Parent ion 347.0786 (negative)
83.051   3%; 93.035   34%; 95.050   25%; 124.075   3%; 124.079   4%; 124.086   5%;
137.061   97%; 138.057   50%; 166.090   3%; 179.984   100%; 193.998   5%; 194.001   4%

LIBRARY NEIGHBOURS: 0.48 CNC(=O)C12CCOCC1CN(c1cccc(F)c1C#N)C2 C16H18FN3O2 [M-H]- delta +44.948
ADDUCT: [M-H]-
CANDIDATE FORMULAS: C14H17FO9 (+0.6 ppm), C15H16ClF3N2O2 (+1.8 ppm), C10H17ClN8O2S (-7.2 ppm), C9H15F3N4O7 (-9.8 ppm); 109 CHNOPSFCl formulas within 10 ppm
FORMULA: C15H16ClF3N2O2
PRECURSOR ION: C15H15ClF3N2O2-
SMILES: O=C(NCC1(C2(O)CCC2)CC1)c1ncc(C(F)(F)F)cc1Cl
INSTRUMENT: Bruker timsTOF Pro 2
COLLISION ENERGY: 40 eV
CCS: 178.0
